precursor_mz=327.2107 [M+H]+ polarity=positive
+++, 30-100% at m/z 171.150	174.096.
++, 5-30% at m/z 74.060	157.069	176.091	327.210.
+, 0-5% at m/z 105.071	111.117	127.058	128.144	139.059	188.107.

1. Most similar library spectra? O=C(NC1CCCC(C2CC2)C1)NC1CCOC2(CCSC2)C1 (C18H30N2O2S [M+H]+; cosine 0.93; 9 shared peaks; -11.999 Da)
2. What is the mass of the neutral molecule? 326.2028
3. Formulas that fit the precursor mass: C17H30N2O2S (+1.9 ppm), C12H25F3N6O (-2.4 ppm), C22H27FO (-3.6 ppm), C15H32FO4P (+3.7 ppm), C17H27FN2O3 (+8.7 ppm); 24 CHNOPSFCl formulas within 10 ppm
4. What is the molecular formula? C17H30N2O2S
5. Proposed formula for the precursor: C17H31N2O2S+
6. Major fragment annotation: 174.096 C8H16NOS+; 171.150 C9H19N2O+; 74.060 C3H8NO+
7. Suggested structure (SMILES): O=C(NC1CCCCCCC1)NC1CCOC2(CCSC2)C1
8. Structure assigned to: 1-cyclooctyl-3-{6-oxa-2-thiaspiro[4.5]decan-9-yl}urea
9. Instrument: Bruker timsTOF Pro 2
10. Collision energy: 20 eV
11. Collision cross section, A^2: 184.3
